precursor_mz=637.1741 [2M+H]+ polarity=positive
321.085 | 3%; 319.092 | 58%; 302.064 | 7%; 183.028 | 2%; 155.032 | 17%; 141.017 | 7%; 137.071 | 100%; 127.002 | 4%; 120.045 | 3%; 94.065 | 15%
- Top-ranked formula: C16H15FN2O2S
- Substructure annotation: amide; thioether; benzene ring; aryl fluoride
- SMILES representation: NC(=O)c1cccc(NC(=O)CCSc2ccc(F)cc2)c1
- MS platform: Bruker timsTOF Pro 2
- CE: stepped 20/40/60 eV
- Collision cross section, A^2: 241.1
